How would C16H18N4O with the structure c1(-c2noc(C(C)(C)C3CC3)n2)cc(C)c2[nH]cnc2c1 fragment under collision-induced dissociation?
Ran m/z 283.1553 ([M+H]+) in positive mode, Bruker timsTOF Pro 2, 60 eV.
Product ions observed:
strong (>30%): 131.0611 [C8H7N2+] 158.0718
medium (5-30%): 77.0395 [C6H5+] 104.0502 119.0608 [C7H7N2+] 131.0484 143.0494 156.0565 157.0639 173.0827 [C9H9N4+] 174.0666
weak (<5%): 92.0504 104.0373 [C6H4N2+] 117.0450 [C7H5N2+] 118.0531 [C7H6N2+] 129.0456 [C8H5N2+] 144.0569 146.0718 159.0436 253.1096 [C14H13N4O+]
